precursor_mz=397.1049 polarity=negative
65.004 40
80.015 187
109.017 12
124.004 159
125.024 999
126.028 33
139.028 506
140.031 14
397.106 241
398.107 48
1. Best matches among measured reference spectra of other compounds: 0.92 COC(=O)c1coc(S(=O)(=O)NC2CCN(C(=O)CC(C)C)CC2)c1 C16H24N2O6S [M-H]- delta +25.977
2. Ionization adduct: [M-H]-
3. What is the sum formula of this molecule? C15H21F3N2O5S
4. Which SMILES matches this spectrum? FC(F)(F)CN1CCC(C(C)NS(=O)(=O)c2cc(C(=O)OC)co2)CC1
5. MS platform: Bruker timsTOF Pro 2
6. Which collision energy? 40 eV
7. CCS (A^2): 190.4
